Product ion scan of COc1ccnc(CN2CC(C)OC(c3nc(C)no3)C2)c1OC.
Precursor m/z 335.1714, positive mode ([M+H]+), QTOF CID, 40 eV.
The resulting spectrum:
65.039 | 4 C5H5+; 92.050 | 100 C6H6N+; 94.065 | 2 C6H8N+; 112.076 | 2 C6H10NO+; 122.060 | 29 C7H8NO+; 137.048 | 4; 138.056 | 5 C7H8NO2+; 140.071 | 3 C7H10NO2+; 152.071 | 28 C8H10NO2+; 196.108 | 5 C9H14N3O2+; 209.129 | 8 C11H17N2O2+; 251.139 | 3 C13H19N2O3+
